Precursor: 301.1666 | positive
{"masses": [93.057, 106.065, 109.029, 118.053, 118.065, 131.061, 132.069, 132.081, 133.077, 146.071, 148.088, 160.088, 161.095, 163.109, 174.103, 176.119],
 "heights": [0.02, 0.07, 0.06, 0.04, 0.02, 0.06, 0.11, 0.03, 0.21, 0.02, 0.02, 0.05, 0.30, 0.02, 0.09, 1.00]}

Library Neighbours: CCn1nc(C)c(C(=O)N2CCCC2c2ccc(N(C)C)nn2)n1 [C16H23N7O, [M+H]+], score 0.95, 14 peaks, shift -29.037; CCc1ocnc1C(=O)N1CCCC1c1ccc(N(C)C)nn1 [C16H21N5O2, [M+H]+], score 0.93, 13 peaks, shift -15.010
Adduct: [M+H]+
Neutral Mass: 300.1586
Candidate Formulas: C16H20N4O2 (+2.3 ppm), C15H25ClN2O2 (-3.8 ppm), C11H21ClN8 (+5.2 ppm), C13H24N4O2S (-8.9 ppm), C11H18F2N8 (-9.7 ppm); 25 CHNOPSFCl formulas within 10 ppm
Formula: C16H20N4O2
Precursor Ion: C16H21N4O2+
Fragments: 176.119 C10H14N3+, 174.103 C10H12N3+, 133.077 C8H9N2+, 132.069 C8H8N2+, 106.065 C7H8N+
Smiles: Cc1ccoc1C(=O)N1CCCC1c1ccc(N(C)C)nn1
Instrument: Bruker timsTOF Pro 2
Collision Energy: 40 eV
Ccs: 170.8
